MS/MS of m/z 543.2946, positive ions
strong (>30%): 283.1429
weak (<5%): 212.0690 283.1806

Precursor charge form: [2M+Na]+
Empirical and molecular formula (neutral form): C15H20N2O2
Structural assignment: COc1cccc2c1CCC2(N)C(=O)N1CCCC1
Identity: 4-methoxy-1-(pyrrolidine-1-carbonyl)-2,3-dihydro-1H-inden-1-amine
Which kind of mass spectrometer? Bruker timsTOF Pro 2
Collision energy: 60 eV
CCS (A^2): 243.2
